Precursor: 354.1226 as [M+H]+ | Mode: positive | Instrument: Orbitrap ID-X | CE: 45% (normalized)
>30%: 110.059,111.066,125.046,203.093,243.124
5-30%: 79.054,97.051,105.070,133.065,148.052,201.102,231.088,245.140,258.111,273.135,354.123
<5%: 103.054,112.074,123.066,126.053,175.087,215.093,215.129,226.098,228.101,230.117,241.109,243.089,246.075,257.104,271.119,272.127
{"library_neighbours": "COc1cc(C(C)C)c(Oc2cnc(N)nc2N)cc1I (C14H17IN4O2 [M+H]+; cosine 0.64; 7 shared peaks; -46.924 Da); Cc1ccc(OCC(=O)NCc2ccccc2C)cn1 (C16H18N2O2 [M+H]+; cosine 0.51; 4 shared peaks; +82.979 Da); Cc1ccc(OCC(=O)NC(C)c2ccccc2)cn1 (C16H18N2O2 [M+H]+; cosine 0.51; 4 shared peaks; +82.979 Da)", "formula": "C14H19N5O4S", "fragments": "273.135 C14H17N4O2+; 245.140 C13H17N4O+; 243.124 C13H15N4O+; 231.088 C11H11N4O2+; 203.093 C10H11N4O+; 125.046 C4H5N4O+; 111.066 C4H7N4+; 110.059 C4H6N4+", "groups": "methoxy, sulfonamide, benzene ring, pyrimidine", "name": "Gefapixant", "smiles": "COc1cc(C(C)C)c(Oc2cnc(N)nc2N)cc1S(N)(=O)=O"}
